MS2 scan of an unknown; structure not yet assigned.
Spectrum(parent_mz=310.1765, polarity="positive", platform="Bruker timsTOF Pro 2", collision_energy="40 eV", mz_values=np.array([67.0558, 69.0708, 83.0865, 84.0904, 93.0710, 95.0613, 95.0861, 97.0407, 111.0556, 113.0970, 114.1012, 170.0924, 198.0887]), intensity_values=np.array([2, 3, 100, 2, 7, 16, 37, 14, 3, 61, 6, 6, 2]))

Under [M+H]+, neutral M equals 310.1765 - 1.0073 = 309.1692 Da.
Accurate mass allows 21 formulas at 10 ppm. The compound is C15H23N3O4 (+1.2 ppm, 6 rings plus double bonds).
Annotated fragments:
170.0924 C7H12N3O2+, loss of C8H12O2
113.0970 C7H13O+, loss of C8H11N3O3
97.0407 C4H5N2O+, loss of C11H19NO3
95.0861 C7H11+, loss of C8H13N3O4
95.0613 C5H7N2+, loss of C10H17NO4
93.0710 C7H9+, loss of C8H15N3O4
83.0865 C6H11+, loss of C9H13N3O4
Which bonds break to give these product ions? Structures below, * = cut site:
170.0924 *N1CC(OCc2nc(C)no2)C1
113.0970 *C1OCCC1C(C)C
97.0407 *Cc1nc(C)no1
83.0865 *CCC(*)C(C)C
Candidate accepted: Cc1noc(COC2CN(C(=O)C3OCCC3C(C)C)C2)n1, C15H23N3O4.
